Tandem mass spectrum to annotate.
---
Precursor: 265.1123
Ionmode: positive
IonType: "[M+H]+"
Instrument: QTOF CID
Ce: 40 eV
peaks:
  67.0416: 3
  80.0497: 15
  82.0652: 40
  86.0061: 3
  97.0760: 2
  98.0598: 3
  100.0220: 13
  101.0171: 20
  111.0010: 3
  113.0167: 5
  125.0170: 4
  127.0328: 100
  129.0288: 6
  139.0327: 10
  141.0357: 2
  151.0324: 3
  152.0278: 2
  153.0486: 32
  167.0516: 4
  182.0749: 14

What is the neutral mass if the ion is [M+H]+? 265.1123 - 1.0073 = 264.1050 Da.
Only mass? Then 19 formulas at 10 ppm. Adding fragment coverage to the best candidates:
C12H16N4OS +2.0 ppm, 98%
C9H17FN4O2S -2.3 ppm, 96%
C11H18ClFN2O2 +3.6 ppm, 83%
C10H21N2O2PS -4.2 ppm, 89%
C10H18FN2O3P +4.2 ppm, 91%
Candidate C12H16N4OS preferred (+2.0 ppm, RDBE 7); candidates such as C9H17FN4O2S achieve the same coverage only with more heteroatom kinds.
Here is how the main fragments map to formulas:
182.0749 C8H12N3S+, loss of C4H5NO
153.0486 C7H9N2S+, loss of C5H8N2O
139.0327 C6H7N2S+, loss of C6H10N2O
127.0328 C5H7N2S+, loss of C7H10N2O
101.0171 C3H5N2S+, loss of C9H12N2O
82.0652 C5H8N+, loss of C7H9N3OS
80.0497 C5H6N+, loss of C7H11N3OS
Structural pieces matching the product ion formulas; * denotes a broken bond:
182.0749 *CN1CCN(c2nccs2)CC1
153.0486 *CCN(CC*)c1nccs1
101.0171 *N(*)c1nccs1
The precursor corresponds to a C12H16N4OS species with structure Cc1cc(CN2CCN(c3nccs3)CC2)no1.
